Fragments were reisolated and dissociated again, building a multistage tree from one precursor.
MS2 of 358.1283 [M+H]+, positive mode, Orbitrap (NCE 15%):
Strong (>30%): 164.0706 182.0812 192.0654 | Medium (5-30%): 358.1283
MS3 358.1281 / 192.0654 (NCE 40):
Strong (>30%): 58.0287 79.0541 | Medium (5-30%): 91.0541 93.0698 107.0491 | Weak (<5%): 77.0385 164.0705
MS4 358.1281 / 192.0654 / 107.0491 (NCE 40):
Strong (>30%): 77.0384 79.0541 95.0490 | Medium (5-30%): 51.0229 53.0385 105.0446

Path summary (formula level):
C19H20NO6+, minus C9H10O3 gives C10H10NO3+, minus C3H3NO2 gives C7H7O+
1. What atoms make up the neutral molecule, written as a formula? C19H19NO6
2. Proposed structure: C(C(=O)OCC(=O)c1ccc(OC)cc1)N1C(=O)C2CC=CCC2C1=O
3. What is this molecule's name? 2-(4-methoxyphenyl)-2-oxoethyl (1,3-dioxo-1,3,3a,4,7,7a-hexahydro-2H-isoindol-2-yl)acetate
